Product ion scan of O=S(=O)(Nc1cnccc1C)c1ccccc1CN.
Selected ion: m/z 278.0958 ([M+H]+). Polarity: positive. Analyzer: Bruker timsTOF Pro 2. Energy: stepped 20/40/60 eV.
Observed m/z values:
MEDIUM, 5-30%: 80.050 90.034 107.061 108.069 109.011 125.006 152.017 168.080 180.081 181.077 261.070 278.096
LARGE, above 30% of base peak: 109.076 134.006 170.028 195.092
CCS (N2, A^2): 159.2
